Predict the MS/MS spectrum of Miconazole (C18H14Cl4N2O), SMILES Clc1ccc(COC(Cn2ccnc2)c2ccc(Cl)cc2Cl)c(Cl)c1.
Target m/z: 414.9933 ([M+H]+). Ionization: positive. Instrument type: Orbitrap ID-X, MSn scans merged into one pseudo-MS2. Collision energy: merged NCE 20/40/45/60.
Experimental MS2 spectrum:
abundant (over 30%):
158.9762
less abundant (5 to 30%):
69.0445, 72.9838, 89.0385, 98.9995, 122.9995, 124.0073, 414.9928
low abundance (up to 5%):
62.0150, 63.0228, 96.9839, 132.9606, 227.0136
